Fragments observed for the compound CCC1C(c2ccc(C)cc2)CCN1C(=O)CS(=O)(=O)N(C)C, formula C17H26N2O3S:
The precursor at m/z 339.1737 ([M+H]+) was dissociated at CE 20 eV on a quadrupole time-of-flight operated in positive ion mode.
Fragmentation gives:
strong (>30%): 173.133 [C13H17+] 294.116 [C15H20NO3S+]
medium (5-30%): 131.086 [C10H11+] 216.139 [C14H18NO+] 339.174 [C17H27N2O3S+]
weak (<5%): 81.071 [C6H9+] 105.070 [C8H9+] 119.086 [C9H11+] 167.049 [C12H7O+] 179.049 188.144 [C13H18N+] 202.160 [C14H20N+] 214.160 [C15H20N+] 230.155 [C15H20NO+]
CCS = 182.8
